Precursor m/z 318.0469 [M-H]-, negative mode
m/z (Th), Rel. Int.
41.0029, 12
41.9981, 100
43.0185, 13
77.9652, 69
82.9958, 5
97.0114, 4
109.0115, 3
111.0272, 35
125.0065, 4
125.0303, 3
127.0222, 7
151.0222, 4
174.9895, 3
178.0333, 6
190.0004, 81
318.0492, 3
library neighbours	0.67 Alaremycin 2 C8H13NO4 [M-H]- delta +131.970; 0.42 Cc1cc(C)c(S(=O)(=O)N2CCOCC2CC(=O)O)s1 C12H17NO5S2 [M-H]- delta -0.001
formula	C12H17NO5S2
smiles	Cc1cc(S(=O)(=O)NC(=O)CC2OCCCO2)sc1C
name	N-[(4,5-dimethylthiophen-2-yl)sulfonyl]-2-(1,3-dioxan-2-yl)acetamide
instrument	Orbitrap ID-X
collision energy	NCE 60%
